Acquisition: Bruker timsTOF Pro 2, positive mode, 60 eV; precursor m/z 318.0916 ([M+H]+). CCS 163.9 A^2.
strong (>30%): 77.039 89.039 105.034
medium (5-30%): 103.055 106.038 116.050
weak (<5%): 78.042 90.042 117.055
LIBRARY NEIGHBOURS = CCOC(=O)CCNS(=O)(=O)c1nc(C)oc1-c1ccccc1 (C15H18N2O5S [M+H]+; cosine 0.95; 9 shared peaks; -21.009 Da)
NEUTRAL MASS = 317.0834
CANDIDATE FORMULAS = C15H15N3O3S (+2.9 ppm), C13H12FN7S (-4.9 ppm), C16H16NO4P (+8.3 ppm); 61 CHNOPSFCl formulas within 10 ppm
FORMULA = C15H15N3O3S
FRAGMENTS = 116.050 C8H6N+; 77.039 C6H5+
DIAGNOSTIC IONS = 77.039 = phenyl
SMILES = Cc1nc(S(=O)(=O)N(CC#N)C2CC2)c(-c2ccccc2)o1
NAME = N-(cyanomethyl)-N-cyclopropyl-2-methyl-5-phenyl-1,3-oxazole-4-sulfonamide
